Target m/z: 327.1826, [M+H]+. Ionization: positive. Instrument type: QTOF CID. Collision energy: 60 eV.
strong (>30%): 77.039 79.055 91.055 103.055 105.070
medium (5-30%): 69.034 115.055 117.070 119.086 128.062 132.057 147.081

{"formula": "C18H22N4O2", "smiles": "O=C(c1cc(C2CC2)oc1C1CC1)N1CCCC(n2cncn2)C1"}
